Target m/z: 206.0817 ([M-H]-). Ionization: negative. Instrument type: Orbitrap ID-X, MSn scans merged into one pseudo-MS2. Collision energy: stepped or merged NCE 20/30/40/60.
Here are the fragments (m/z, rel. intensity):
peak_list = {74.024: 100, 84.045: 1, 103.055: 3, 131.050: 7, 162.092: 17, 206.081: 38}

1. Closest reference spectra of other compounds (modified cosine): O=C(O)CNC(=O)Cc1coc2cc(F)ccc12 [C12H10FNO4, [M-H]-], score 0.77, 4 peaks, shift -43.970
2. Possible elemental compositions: C6H14ClN5O (+1.4 ppm), C9H15F2NS (-1.7 ppm), C11H13NO3 (-2.7 ppm); 4 CHNOPSFCl formulas within 5 ppm
3. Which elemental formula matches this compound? C11H13NO3
4. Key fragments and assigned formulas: 162.092 C10H12NO-, 131.050 C9H7O-, 74.024 C2H4NO2-
5. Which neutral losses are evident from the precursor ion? CO2 (carbon dioxide) to 162.092; C2H5NO2 (glycine) to 131.050
6. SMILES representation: c1ccc(CCC(=O)NCC(=O)O)cc1
7. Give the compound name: Phenylpropionylglycine
